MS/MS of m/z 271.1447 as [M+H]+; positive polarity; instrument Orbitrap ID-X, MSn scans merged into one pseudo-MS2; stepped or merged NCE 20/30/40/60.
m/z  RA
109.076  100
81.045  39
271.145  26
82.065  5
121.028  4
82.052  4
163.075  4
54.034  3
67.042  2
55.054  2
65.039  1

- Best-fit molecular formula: C16H18N2O2
- Annotate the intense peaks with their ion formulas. 121.028 C7H5O2+; 109.076 C6H9N2+; 81.045 C4H5N2+
- What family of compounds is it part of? Carbonyl compounds
- Which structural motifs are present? ketone; benzene ring; imidazole
- Structure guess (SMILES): O=C(c1ccc(OCCCc2cnc[nH]2)cc1)C1CC1
- Identify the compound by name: ciproxifan
